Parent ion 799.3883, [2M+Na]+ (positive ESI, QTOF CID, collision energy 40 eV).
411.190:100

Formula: C21H28N2O5
Fragment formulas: 411.190 C21H28N2NaO5+
